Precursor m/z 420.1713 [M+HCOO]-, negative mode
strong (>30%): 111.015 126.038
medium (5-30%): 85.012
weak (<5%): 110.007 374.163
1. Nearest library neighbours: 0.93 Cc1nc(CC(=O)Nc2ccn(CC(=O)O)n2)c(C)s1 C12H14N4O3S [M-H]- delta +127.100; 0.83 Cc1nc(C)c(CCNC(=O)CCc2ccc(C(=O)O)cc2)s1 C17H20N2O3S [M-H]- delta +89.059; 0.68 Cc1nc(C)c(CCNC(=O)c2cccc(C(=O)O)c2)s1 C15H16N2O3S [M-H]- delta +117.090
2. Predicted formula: C18H25N5O2S
3. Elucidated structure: Cc1nc(C)c(CC(=O)NCC2CC(=O)N(C)C2c2cnn(C)c2C)s1
4. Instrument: Bruker timsTOF Pro 2
5. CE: 40 eV
6. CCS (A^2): 197.5
